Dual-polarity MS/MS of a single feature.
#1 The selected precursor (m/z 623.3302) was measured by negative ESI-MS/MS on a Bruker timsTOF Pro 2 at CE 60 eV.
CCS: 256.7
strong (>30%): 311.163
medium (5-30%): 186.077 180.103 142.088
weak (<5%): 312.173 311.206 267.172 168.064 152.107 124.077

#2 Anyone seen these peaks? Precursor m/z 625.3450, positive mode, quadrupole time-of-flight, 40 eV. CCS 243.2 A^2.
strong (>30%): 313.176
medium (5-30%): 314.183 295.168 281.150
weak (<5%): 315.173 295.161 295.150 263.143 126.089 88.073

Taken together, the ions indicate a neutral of 312.1687 from 623.3302 as [2M-H]-; 312.1689 from 625.3450 as [2M+H]+.
Empirical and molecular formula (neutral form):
C15H24N2O5
Major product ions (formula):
from the [2M-H]- precursor, 311.163 C15H23N2O5-; 267.172 C14H23N2O3-; 180.103 C10H14NO2-; 142.088 C7H12NO2-
Suggested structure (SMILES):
COCCN1CC(C(=O)NC2CCC(C(=O)O)CC2)CC1=O
